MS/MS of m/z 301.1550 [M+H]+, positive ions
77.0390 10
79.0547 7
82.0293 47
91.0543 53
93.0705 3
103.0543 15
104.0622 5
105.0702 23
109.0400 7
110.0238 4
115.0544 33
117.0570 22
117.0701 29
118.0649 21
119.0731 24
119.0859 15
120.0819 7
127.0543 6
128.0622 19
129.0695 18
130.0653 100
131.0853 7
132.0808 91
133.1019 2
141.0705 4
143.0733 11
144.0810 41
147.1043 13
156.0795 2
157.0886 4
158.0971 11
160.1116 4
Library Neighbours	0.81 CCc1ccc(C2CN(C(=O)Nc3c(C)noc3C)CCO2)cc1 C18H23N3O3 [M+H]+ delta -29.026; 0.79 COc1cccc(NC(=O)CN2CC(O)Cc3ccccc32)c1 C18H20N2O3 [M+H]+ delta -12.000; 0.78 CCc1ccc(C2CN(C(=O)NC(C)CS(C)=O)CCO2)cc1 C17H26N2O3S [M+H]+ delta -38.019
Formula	C17H20N2O3
Smiles	CCc1ccc(C2CN(C(=O)Cc3ccon3)CCO2)cc1
Instrument	Bruker timsTOF Pro 2
Collision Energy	60 eV
Ccs	173.3
